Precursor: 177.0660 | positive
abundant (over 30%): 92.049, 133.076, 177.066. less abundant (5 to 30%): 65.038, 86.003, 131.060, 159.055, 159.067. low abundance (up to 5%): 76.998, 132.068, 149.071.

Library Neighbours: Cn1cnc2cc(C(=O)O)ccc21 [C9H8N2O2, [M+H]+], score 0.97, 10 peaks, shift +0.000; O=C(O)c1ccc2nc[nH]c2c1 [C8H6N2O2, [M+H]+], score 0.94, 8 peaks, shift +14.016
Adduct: [M+H]+
Formula: C9H8N2O2
Precursor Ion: C9H9N2O2+
Smiles: O=C(O)c1ccc2nc(C)[nH]c2c1
Instrument: Orbitrap ID-X
Collision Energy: NCE 45
